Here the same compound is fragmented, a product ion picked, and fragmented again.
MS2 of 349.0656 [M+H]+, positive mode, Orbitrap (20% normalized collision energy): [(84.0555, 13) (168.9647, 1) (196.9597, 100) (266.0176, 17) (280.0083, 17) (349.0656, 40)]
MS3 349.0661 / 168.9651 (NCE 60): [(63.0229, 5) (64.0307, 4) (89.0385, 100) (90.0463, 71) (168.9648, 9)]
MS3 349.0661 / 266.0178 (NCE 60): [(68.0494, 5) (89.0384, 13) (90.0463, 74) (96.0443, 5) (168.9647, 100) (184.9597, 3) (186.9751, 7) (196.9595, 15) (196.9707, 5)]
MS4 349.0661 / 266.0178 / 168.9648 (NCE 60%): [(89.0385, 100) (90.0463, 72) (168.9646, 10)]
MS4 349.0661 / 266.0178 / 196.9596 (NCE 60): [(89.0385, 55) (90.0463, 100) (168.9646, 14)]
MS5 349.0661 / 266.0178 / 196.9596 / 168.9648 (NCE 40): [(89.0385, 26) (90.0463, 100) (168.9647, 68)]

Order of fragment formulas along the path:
C15H18BrN4O+, minus C8H12N4O gives C7H6Br+
C15H18BrN4O+, minus C3H5N3 gives C12H13BrNO+, minus C5H7NO gives C7H6Br+
C15H18BrN4O+, minus C3H5N3 gives C12H13BrNO+, minus C4H7N gives C8H6BrO+, minus CO gives C7H6Br+
Molecular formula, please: C15H17BrN4O
Best-matching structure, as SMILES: Cc1ccc(Br)cc1C(=O)N1CCCC1c1nncn1C
